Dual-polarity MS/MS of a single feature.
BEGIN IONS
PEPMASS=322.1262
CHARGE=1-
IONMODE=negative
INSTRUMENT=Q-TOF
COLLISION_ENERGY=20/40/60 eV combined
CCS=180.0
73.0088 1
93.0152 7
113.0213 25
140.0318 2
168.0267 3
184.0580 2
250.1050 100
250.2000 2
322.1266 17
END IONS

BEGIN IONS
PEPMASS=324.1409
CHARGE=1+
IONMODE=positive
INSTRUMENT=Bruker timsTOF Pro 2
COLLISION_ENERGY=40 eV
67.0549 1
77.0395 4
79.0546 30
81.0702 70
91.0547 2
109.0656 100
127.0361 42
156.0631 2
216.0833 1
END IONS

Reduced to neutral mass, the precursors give 323.1335 from 322.1262 as [M-H]-; 323.1336 from 324.1409 as [M+H]+.
- Formula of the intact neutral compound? C17H19F2NO3
- Assign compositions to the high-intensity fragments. from the [M-H]- precursor, 250.1050 C14H14F2NO-, 168.0267 C8H4F2NO-, 113.0213 C6H3F2-
- Resolved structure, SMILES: O=C(O)CCN(Cc1ccc(F)c(F)c1)C(=O)C1C2CCCC21
- Known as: 3-(1-{bicyclo[3.1.0]hexan-6-yl}-N-[(3,4-difluorophenyl)methyl]formamido)propanoic acid
